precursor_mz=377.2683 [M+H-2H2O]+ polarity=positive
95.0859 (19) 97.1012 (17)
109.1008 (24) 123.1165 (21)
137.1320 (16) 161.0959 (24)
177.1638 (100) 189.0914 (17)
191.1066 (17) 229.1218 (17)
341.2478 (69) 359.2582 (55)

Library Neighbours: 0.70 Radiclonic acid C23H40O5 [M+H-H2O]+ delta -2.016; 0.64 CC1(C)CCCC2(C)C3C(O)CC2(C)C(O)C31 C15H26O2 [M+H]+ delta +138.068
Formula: C23H40O6
Fragments: 359.2582 C23H35O3+, 341.2478 C23H33O2+, 189.0914 C12H13O2+, 177.1638 C13H21+, 161.0959 C11H13O+, 123.1165 C9H15+, 109.1008 C8H13+, 95.0859 C7H11+
Class: Prenol lipids / Diterpenoids
Smiles: C(C(C)=CC(C)CC(CO)CC(C)CC(C)C(C)O)=C(CC(C)C(=O)O)C(=O)O
Instrument: Orbitrap ID-X
Collision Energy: NCE 20
